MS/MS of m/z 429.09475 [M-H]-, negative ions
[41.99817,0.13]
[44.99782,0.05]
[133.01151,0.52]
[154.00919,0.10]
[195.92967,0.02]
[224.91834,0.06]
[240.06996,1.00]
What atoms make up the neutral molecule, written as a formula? C21H22N2O4S2. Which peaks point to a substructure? 41.99817 = cyanate. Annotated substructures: amide, sulfonamide, benzene ring, morpholine, thiophene. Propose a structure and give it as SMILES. O=C(NCCc1ccc(S(=O)(=O)N2CCOCC2)cc1)c1cc2ccccc2s1. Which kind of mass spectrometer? Orbitrap ID-X. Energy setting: NCE 30%.
